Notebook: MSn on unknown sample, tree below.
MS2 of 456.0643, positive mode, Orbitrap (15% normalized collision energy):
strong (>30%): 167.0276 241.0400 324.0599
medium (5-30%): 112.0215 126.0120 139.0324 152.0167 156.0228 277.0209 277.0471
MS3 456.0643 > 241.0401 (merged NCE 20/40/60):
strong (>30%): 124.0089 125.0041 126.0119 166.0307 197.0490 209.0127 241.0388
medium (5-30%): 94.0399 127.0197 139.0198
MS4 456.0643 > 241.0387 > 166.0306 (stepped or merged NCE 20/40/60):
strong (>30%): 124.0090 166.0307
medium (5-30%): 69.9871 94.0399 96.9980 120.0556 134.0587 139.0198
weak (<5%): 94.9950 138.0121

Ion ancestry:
C16H18N5O7S2+ -(C8H9NO4S)-> C8H9N4O3S+ -(C2H3O3)-> C6H6N4S+
{"adduct": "[M+H]+", "formula": "C16H17N5O7S2", "class": "Beta lactams", "smiles": "C(=NOC)(C(=O)NC1C(=O)N2C(C(=O)O)=C(COC(C)=O)CSC12)c1csc(N)n1", "name": "cefotaxime", "reported_from": "Melodinus khasianus, Melodinus cochinchinensis"}
